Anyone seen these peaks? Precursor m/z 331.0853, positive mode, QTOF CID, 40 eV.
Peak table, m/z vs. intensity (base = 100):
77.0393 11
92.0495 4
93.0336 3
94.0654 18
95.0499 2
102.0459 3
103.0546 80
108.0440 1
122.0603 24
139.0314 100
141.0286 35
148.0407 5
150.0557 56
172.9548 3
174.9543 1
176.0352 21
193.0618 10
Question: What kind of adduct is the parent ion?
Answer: [M+H]+
Question: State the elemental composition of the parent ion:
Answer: C17H16ClN2O3+
Question: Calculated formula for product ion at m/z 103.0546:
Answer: C8H7+
Question: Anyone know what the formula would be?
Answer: C17H15ClN2O3
Question: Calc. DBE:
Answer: 11
Question: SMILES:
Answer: CC(NC(=O)c1ccc2c(c1)NC(=O)CO2)c1cccc(Cl)c1
